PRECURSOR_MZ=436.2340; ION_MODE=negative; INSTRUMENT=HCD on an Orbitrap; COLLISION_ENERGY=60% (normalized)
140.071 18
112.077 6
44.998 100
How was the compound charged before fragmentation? [M+HCOO]-
Proposed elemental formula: C22H33NO5
Fragment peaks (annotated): 140.071 C7H10NO2-, 112.077 C6H10NO-, 44.998 CHO2-
State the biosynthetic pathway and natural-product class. Terpenoids / Sesquiterpenoids
Present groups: ester; lactone; amide
SMILES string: CC(=O)NC(C(=O)OC1CCC(C)(C)C2CC=C3C(=O)OCC3C12C)C(C)C
Name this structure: Berkedrimane A
Where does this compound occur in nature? Penicillium solitum
